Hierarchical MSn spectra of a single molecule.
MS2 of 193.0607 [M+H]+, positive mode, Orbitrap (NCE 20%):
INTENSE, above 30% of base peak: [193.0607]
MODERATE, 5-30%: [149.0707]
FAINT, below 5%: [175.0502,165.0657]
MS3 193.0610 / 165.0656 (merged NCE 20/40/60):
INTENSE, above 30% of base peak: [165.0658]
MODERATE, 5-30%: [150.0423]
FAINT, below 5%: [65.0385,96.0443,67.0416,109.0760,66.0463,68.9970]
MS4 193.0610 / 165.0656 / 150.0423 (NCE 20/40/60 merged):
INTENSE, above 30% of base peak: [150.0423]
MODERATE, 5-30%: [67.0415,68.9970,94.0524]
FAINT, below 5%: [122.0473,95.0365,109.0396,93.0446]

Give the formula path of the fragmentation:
C9H9N2O3+, minus CO gives C8H9N2O2+, minus CH3 gives C7H6N2O2+
Provide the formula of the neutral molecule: C9H8N2O3
Predicted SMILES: Cn1ncc2c(O)cc(C(=O)O)cc21
